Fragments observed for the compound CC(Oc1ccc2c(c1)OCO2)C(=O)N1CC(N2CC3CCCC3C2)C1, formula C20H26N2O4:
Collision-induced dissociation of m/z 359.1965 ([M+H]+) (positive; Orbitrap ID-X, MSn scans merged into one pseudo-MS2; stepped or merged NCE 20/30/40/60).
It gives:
56.0494: 8 <C3H6N+>
67.0541: 11 <C5H7+>
81.0698: 8 <C6H9+>
94.0650: 7 <C6H8N+>
95.0854: 7 <C7H11+>
108.0807: 29 <C7H10N+>
122.0964: 13 <C8H12N+>
124.1119: 53 <C8H14N+>
135.0441: 10 <C8H7O2+>
136.1120: 15 <C9H14N+>
137.1198: 58 <C9H15N+>
138.1276: 27 <C9H16N+>
150.1277: 99 <C10H16N+>
204.0656: 10 <C11H10NO3+>
341.1868: 24 <C20H25N2O3+>
359.1979: 100 <C20H27N2O4+>
